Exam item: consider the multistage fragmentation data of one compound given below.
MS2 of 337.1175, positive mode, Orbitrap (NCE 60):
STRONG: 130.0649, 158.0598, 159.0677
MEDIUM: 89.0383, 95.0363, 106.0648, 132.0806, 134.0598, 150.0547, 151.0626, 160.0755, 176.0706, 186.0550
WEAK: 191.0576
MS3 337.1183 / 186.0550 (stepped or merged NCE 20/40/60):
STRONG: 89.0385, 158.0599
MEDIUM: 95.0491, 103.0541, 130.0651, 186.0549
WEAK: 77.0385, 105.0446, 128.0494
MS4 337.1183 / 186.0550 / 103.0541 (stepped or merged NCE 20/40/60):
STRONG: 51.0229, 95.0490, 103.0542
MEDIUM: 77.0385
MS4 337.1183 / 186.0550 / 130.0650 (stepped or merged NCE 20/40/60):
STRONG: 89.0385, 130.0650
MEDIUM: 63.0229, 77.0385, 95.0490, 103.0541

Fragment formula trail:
C19H17N2O4+, minus C8H9NO2 gives C11H8NO2+, minus C3HNO2 gives C8H7+
C19H17N2O4+, minus C8H9NO2 gives C11H8NO2+, minus C2O2 gives C9H8N+
adduct	[M+H]+
formula	C19H16N2O4
name	CeMMEC13
smiles	O=c1cc(C(=O)Nc2ccc3c(c2)OCCO3)c2ccccc2n1C
